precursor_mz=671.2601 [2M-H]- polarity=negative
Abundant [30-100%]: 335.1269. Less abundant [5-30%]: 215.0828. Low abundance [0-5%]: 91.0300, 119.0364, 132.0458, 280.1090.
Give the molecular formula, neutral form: C17H16N6O2. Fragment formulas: 335.1269 C17H15N6O2-; 215.0828 C12H11N2O2-. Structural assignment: Cc1ccc(C(=O)NC2CC2)cc1NC(=O)c1cnc2[nH]nnc2c1. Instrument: Bruker timsTOF Pro 2. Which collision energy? 60 eV. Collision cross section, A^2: 256.4.
